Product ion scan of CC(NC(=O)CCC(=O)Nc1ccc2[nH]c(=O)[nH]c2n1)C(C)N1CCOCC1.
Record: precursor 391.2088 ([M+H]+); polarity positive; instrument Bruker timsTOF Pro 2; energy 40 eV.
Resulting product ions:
142.1235 ... 100.0% C8H16NO+ | 100.0403 ... 62.2% C4H6NO2+ | 154.0870 ... 44.9% C8H12NO2+ | 233.0685 ... 44.9% C10H9N4O3+ | 205.0730 ... 28.0% C9H9N4O2+ | 187.0619 ... 21.3% C9H7N4O+ | 232.0837 ... 19.0% C10H10N5O2+ | 214.0728 ... 12.6% C10H8N5O+
